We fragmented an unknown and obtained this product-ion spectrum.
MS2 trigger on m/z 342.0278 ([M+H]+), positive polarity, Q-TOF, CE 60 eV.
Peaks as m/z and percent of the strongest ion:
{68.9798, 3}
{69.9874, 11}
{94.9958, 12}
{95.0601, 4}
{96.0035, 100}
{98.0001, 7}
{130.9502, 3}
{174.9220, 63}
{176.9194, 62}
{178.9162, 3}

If [M+H]+ is correct, the neutral compound is 342.0278 - 1.0073 = 341.0205 Da.
Elemental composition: C13H16BrN3OS, +2.3 ppm, RDBE 7.
Sub-formulas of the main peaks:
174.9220 C5H4BrS+, loss of C8H13N3O
96.0035 C5H4S+, loss of C8H13BrN3O
95.0601 C5H7N2+, loss of C8H10BrNOS
94.9958 C5H3S+, loss of C8H14BrN3O
Substructures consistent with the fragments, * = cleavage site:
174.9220 *Cc1ccc(Br)s1
96.0035 *Cc1ccc(*)s1
95.0601 *C(*)c1nccn1C
94.9958 *Cc1ccc(*)s1
Taken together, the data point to (2S,3S)-N-[(5-bromothiophen-2-yl)methyl]-2-(1-methyl-1H-imidazol-2-yl)oxolan-3-amine (C13H16BrN3OS; Cn1ccnc1C1OCCC1NCc1ccc(Br)s1).
